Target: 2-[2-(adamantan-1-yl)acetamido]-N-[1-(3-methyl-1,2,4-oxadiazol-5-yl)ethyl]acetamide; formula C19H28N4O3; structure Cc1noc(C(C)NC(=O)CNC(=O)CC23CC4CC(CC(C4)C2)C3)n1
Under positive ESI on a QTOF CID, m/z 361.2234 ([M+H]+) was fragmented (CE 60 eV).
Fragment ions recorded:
|| Peak || Peak m/z || INTENSITY || annotation ||
|| 1 || 135.1174 || 100 || C10H15+ ||
|| 2 || 93.0703 || 8 || C7H9+ ||
|| 3 || 107.0859 || 6 || C8H11+ ||
|| 4 || 149.1328 || 6 || C11H17+ ||
|| 5 || 79.0546 || 5 || C6H7+ ||
|| 6 || 81.0703 || 2 || C6H9+ ||
|| 7 || 77.0391 || 2 ||  ||
